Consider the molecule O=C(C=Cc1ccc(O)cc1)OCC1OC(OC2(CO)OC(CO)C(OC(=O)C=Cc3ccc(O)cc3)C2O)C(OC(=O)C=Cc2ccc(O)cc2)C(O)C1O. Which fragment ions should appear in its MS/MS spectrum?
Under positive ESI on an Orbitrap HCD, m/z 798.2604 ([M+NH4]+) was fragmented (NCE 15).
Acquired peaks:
97.028 8 C5H5O2+
145.049 7 C6H9O4+
147.044 24 C9H7O2+
309.097 43 C15H17O7+
455.134 100 C24H23O9+
